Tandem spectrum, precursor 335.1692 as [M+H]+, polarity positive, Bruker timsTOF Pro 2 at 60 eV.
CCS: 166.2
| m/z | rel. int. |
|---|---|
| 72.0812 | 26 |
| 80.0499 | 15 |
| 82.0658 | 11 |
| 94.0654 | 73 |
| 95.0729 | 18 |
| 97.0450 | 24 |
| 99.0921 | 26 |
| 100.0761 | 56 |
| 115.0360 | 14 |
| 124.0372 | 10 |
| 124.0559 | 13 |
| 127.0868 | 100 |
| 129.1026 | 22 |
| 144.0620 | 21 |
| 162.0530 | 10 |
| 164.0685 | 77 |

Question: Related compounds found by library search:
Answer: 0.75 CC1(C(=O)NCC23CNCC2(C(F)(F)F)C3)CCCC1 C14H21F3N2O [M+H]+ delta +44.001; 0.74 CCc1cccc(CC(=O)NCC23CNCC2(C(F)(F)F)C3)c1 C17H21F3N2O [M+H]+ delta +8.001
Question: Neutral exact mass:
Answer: 334.1617
Question: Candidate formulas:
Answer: C14H21F3N4O2 (+0.8 ppm), C18H29Cl2F (-3.3 ppm), C13H26ClF3N2O2 (-4.7 ppm); 37 CHNOPSFCl formulas within 10 ppm
Question: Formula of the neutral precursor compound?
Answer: C14H21F3N4O2
Question: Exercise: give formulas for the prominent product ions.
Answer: 164.0685 C7H9F3N+; 144.0620 C7H8F2N+; 129.1026 C6H13N2O+; 127.0868 C6H11N2O+; 100.0761 C5H10NO+; 99.0921 C5H11N2+; 94.0654 C6H8N+; 72.0812 C4H10N+
Question: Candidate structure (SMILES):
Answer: CCN1CCN(C(=O)NCC23CNCC2(C(F)(F)F)C3)CC1=O
